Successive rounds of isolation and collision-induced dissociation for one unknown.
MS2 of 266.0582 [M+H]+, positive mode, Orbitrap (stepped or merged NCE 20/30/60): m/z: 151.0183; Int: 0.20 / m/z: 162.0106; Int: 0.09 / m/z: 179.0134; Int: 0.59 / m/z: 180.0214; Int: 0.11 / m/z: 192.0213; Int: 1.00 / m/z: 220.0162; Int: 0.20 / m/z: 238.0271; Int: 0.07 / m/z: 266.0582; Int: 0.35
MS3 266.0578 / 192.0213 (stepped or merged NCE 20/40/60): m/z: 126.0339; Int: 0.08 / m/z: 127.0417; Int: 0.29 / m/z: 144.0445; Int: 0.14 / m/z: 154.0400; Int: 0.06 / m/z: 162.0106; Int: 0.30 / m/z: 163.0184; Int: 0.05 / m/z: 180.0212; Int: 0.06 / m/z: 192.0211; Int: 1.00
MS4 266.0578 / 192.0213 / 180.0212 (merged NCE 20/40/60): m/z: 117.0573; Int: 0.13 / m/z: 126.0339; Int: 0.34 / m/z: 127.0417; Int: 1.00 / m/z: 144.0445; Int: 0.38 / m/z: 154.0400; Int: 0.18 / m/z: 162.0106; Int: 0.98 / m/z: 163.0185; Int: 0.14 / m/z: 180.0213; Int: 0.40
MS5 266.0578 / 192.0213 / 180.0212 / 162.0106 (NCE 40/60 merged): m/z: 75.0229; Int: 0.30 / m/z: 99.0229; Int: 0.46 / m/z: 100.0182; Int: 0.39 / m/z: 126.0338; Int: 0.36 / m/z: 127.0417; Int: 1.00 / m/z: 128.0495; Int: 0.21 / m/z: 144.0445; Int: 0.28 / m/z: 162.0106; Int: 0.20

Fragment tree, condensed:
C13H13ClNO3+, minus C3H6O2 gives C10H7ClNO+, minus C gives C9H7ClNO+, minus H2O gives C9H5ClN+
Best-fit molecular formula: C13H12ClNO3. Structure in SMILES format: CCOC(=O)COc1ccc(Cl)c2cccnc12.
